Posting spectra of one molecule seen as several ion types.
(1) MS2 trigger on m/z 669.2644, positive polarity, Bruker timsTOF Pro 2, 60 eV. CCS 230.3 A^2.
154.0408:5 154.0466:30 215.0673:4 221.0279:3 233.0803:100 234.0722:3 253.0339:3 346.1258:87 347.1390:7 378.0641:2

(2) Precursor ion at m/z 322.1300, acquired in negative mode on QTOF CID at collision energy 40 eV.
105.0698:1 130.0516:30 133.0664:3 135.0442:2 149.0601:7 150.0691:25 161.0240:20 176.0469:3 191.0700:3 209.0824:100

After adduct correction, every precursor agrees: 323.1376 from 669.2644 as [2M+Na]+; 323.1373 from 322.1300 as [M-H]-.
1. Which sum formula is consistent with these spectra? C16H21NO6
2. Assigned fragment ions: from the [M-H]- precursor, 176.0469 C10H8O3-; 150.0691 C9H10O2-; 149.0601 C9H9O2-; 130.0516 C5H8NO3-
3. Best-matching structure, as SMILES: COc1ccc(CCC(=O)N2CCOCC2C(=O)O)cc1OC
4. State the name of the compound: 4-[3-(3,4-dimethoxyphenyl)propanoyl]morpholine-3-carboxylic acid
